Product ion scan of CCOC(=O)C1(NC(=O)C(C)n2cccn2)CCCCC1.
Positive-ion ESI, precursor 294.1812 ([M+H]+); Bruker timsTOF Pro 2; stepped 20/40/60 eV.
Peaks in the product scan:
| m/z | RA | label |
| :--- | :--- | :--- |
| 81.071 | 4 | C6H9+ |
| 95.061 | 38 | C5H7N2+ |
| 98.097 | 5 | C6H12N+ |
| 124.113 | 7 | C8H14N+ |
| 220.146 | 100 | C12H18N3O+ |
| 248.140 | 3 | C13H18N3O2+ |
| 294.182 | 2 | C15H24N3O3+ |
